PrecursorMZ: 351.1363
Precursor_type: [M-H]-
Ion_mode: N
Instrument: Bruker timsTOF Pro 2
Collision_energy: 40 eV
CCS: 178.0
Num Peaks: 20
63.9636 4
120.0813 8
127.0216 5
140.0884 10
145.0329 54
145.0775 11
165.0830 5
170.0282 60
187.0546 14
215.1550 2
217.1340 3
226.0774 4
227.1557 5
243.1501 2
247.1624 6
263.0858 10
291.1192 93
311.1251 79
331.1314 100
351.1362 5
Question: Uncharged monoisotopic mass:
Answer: 352.1432
Question: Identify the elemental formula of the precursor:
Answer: C15H22F3N2O2S-
Question: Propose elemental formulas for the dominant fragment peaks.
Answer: 331.1314 C15H21F2N2O2S-, 311.1251 C15H20FN2O2S-, 291.1192 C15H19N2O2S-
Question: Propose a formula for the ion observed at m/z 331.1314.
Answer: C15H21F2N2O2S-
Question: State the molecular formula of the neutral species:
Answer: C15H23F3N2O2S
Question: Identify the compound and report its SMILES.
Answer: N#CC1(CS(=O)(=O)NC2CCCCC2CC(F)(F)F)CCCC1
